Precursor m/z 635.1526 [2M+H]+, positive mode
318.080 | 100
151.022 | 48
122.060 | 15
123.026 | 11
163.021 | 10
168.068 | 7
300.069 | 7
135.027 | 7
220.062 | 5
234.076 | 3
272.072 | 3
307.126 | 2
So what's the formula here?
C16H15NO4S
Suggested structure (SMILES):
O=C(O)COc1cccc(NC(=O)C2CC2c2ccsc2)c1
Which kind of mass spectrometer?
Bruker timsTOF Pro 2
Energy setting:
20/40/60 eV combined
CCS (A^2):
236.4
